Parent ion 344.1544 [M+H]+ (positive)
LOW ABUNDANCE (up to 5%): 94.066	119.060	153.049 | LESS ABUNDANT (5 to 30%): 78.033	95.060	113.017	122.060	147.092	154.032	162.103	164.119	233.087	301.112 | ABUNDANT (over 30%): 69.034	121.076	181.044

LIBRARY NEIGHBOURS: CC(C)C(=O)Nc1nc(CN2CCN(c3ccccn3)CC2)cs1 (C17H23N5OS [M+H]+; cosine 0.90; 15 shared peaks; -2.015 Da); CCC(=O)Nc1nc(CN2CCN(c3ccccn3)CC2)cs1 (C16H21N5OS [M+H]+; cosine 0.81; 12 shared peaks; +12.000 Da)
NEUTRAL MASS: 343.1467
FORMULA: C17H21N5OS
RDBE: 10
SMILES: C1CN(c2ccccn2)CCN1Cc1csc(NC(=O)C2CC2)n1
NAME: N-(4-{[4-(pyridin-2-yl)piperazin-1-yl]methyl}-1,3-thiazol-2-yl)cyclopropanecarboxamide
INSTRUMENT: Bruker timsTOF Pro 2
COLLISION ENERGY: 40 eV
CCS: 186.1
